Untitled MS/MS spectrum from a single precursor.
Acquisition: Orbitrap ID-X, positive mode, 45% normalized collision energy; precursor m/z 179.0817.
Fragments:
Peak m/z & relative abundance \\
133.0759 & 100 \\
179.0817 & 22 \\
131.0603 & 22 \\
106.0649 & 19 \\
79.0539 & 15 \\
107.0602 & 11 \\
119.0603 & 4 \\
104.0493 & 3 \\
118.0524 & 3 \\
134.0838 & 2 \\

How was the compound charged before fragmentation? [M+H]+
State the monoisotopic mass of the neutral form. 178.0742
Which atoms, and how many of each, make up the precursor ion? C9H11N2O2+
Annotate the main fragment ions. 133.0759 C8H9N2+; 131.0603 C8H7N2+; 106.0649 C7H8N+
Observed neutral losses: CH2O2 (formic acid (or H2O + CO)) to 133.0759
Deduce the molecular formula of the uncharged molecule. C9H10N2O2
What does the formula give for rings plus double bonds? 6
SMILES: O=C(O)C1CCc2ncncc2C1
